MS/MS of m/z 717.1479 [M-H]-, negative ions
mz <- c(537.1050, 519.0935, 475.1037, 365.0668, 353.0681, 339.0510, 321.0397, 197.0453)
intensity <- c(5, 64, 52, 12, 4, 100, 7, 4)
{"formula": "C36H30O16", "fragments": "519.0935 C27H19O11-; 475.1037 C26H19O9-; 339.0510 C18H11O7-", "rdbe": "22", "np_class": "Shikimates and Phenylpropanoids / Lignans / Neolignans", "smiles": "c1c(CC(OC(=O)C2C(C(=O)OC(Cc3ccc(O)c(O)c3)C(=O)O)=Cc3cc(O)c(O)cc3C2c2ccc(O)c(O)c2)C(=O)O)ccc(O)c1O", "name": "Rabdosiin", "instrument": "Orbitrap ID-X", "collision_energy": "NCE 20%"}
